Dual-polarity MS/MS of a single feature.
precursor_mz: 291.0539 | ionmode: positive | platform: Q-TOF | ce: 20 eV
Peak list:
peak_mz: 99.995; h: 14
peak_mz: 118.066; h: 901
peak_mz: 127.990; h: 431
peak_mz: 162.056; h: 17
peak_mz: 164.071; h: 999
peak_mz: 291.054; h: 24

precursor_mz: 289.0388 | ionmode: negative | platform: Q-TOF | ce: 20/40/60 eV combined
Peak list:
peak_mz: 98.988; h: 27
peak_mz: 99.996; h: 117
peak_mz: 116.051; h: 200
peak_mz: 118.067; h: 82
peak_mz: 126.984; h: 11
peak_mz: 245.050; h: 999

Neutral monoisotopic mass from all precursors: 290.0466 from 291.0539 as [M+H]+; 290.0461 from 289.0388 as [M-H]-.
Formula: C14H11ClN2O3
Fragments: from the [M+H]+ precursor, 164.071 C9H10NO2+; 127.990 C5H3ClNO+; 118.066 C8H8N+
Name: 1-(4-chloro-1H-pyrrole-2-carbonyl)-2,3-dihydro-1H-indole-3-carboxylic acid
Smiles: O=C(O)C1CN(C(=O)c2cc(Cl)c[nH]2)c2ccccc21
